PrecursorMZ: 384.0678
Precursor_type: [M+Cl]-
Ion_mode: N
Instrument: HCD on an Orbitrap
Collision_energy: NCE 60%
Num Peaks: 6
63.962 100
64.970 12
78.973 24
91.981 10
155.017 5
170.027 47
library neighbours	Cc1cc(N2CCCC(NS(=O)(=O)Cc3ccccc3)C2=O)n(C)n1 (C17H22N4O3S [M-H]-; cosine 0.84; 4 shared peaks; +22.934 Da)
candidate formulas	C17H19NO5S (0.0 ppm), C11H17F5N3O2P (+1.6 ppm), C9H14F2N9O2P (+2.2 ppm), C14H20FNO6S (-3.3 ppm), C12H14F3N5O4 (-4.0 ppm); 43 CHNOPSFCl formulas within 5 ppm
formula	C17H19NO5S
precursor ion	C17H19ClNO5S-
smiles	c1cccc(CS(=O)(=O)NCC(C)(O)c2ccc3c(c2)OCO3)c1
